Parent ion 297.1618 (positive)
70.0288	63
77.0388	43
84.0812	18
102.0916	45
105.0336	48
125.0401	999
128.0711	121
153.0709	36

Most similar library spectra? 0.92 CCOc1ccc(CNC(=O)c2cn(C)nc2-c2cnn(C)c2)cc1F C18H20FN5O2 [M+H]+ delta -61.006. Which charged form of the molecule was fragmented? [M+H]+. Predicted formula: C15H21FN2O3. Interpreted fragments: 128.0711 C6H10NO2+; 125.0401 C7H6FO+; 105.0336 C7H5O+; 102.0916 C5H12NO+; 70.0288 C3H4NO+. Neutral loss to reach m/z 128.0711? C9H12FNO. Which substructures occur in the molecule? urea, benzene ring, morpholine, aryl fluoride. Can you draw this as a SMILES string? CCOc1ccc(CNC(=O)N2CCOC(C)C2)cc1F. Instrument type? Bruker timsTOF Pro 2. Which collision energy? 40 eV. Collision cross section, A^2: 173.4.
